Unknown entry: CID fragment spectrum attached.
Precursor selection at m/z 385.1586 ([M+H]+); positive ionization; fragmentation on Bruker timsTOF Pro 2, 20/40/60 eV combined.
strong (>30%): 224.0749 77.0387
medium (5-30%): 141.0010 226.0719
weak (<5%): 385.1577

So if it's [M+H]+, the molecule itself is 385.1586 - 1.0073 = 384.1513 Da.
Of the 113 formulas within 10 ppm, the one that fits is C21H24N2O3S (+1.5 ppm, RDBE 11).
Major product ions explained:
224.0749 C11H14NO2S+, loss of C10H11NO
141.0010 C6H5O2S+, loss of C15H20N2O
77.0387 C6H5+, loss of C15H20N2O3S; phenyl
Matched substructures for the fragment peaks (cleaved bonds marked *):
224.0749 *C1CCCCN1S(=O)(=O)c1ccccc1
141.0010 *S(=O)(=O)c1ccccc1
77.0387 *c1ccccc1
With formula C21H24N2O3S, the structure that explains the spectrum is c1cccc2c1CC(C)N2C(=O)C1CCCCN1S(=O)(=O)c1ccccc1.
